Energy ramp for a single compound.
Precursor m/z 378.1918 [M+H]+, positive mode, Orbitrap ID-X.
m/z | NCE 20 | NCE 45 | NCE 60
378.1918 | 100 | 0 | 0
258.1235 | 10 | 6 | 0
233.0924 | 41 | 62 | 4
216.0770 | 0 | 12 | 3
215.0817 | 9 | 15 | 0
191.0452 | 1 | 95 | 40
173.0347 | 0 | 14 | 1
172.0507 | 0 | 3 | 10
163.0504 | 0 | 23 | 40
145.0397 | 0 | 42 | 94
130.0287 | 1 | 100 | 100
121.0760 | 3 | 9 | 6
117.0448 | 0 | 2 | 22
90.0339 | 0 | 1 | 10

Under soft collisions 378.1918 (C21H24N5O2+) leads; under hard collisions 130.0287 (C8H4NO+) leads.
Formula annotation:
C21H23N5O2
Structure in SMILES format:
CC(C)n1nc(C(=O)N2CCN(c3ccccn3)CC2)c2ccccc2c1=O
